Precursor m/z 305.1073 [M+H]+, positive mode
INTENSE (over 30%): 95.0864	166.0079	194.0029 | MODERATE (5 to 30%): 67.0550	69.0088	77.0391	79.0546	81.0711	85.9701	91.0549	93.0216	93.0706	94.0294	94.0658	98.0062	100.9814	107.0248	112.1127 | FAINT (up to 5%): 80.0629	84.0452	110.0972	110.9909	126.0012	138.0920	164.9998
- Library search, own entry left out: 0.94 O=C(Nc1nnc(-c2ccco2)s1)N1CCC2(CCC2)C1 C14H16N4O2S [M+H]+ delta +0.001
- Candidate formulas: C14H16N4O2S (+2.1 ppm), C10H21FO7S (+2.7 ppm), C11H18Cl2N6 (+9.9 ppm); 51 CHNOPSFCl formulas within 10 ppm
- Deduce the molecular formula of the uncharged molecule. C14H16N4O2S
- Detected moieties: urea, pyrrolidine, furan
- Top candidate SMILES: O=C(Nc1nnc(-c2ccco2)s1)N1CC2CCCC2C1
- So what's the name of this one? N-[5-(furan-2-yl)-1,3,4-thiadiazol-2-yl]-octahydrocyclopenta[c]pyrrole-2-carboxamide
- Instrument: Bruker timsTOF Pro 2
- Energy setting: 60 eV
- CCS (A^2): 171.2
